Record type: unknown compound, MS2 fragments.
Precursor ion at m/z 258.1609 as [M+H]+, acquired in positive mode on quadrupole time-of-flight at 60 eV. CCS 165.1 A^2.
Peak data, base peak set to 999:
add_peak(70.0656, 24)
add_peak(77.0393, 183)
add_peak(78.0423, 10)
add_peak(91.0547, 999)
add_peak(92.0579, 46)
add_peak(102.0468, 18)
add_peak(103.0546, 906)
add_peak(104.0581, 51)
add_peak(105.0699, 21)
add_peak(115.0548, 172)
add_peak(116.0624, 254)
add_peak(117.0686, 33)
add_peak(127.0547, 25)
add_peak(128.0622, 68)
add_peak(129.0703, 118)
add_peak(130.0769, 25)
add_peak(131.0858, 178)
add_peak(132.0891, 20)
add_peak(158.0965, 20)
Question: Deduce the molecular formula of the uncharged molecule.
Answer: C15H19N3O
Question: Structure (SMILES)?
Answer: Cc1nnc(CN2CCC(c3ccccc3)CC2)o1
